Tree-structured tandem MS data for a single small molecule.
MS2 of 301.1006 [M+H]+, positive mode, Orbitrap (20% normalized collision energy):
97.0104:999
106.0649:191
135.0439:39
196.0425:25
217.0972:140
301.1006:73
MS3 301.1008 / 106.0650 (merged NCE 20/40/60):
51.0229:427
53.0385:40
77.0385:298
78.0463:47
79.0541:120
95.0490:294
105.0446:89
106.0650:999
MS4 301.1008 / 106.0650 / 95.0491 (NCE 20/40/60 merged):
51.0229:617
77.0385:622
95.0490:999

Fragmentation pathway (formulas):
C16H17N2O2S+, minus C9H9NO2S gives C7H8N+
Formula	C16H16N2O2S
Smiles	O=C(NCc1cccs1)C1CC(=O)N(c2ccccc2)C1
